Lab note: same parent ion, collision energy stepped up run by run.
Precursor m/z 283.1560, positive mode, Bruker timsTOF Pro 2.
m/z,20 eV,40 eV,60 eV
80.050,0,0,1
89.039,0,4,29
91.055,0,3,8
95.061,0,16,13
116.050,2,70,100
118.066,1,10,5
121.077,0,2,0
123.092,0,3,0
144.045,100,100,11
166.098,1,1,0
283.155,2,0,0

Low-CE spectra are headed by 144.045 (C9H6NO+); high-CE spectra are headed by 116.050 (C8H6N+).
Which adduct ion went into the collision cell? [M+H]+
Dominant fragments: 144.045 C9H6NO+, 116.050 C8H6N+, 95.061 C5H7N2+
State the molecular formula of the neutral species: C16H18N4O
In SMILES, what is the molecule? Cn1cc(CCCNC(=O)c2ccc3cc[nH]c3c2)cn1
Give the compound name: N-[3-(1-methyl-1H-pyrazol-4-yl)propyl]-1H-indole-6-carboxamide
